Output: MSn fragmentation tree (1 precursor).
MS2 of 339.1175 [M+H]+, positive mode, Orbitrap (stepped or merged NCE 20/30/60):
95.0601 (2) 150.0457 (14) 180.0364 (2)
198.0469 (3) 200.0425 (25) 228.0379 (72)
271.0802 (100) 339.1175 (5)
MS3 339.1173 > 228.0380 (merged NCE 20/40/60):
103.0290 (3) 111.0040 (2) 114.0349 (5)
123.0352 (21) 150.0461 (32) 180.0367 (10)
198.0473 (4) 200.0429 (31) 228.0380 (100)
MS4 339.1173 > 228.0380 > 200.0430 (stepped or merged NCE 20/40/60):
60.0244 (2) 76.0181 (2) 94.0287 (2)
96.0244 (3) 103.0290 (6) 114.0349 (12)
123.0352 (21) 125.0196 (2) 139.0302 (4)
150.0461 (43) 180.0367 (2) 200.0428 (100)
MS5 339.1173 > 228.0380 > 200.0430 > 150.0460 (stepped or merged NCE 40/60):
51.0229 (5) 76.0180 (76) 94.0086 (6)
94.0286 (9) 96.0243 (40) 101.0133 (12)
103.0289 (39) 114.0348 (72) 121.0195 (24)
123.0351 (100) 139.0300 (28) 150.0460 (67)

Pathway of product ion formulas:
C14H14F3N6O+ -(C5H9N3)-> C9H5F3N3O+ -(CO)-> C8H5F3N3+ -(CF2)-> C7H5FN3+
Formula: C14H13F3N6O
Smiles: Cn1nc(C(F)(F)F)c2cc(C(=O)NCCn3cccn3)cnc21
